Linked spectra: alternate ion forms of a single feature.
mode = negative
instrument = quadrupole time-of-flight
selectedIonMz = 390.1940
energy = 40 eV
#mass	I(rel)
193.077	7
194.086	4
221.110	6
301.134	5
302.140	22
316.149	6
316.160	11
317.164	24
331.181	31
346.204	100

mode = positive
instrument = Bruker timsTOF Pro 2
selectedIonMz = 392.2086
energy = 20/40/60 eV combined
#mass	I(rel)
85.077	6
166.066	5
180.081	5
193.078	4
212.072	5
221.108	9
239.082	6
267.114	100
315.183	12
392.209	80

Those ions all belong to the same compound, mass 391.2013 from 390.1940 as [M-H]-, 391.2013 from 392.2086 as [M+H]+.
FORMULA: C22H25N5O2
FRAGMENTS: from the [M+H]+ precursor, 267.114 C16H15N2O2+; 239.082 C14H11N2O2+; 221.108 C15H13N2+; 180.081 C13H10N+; 166.066 C12H8N+
SMILES: CCN1CC(=Cc2cnc(N(C)C)n2C)c2nc3ccccc3c(C(=O)O)c2C1
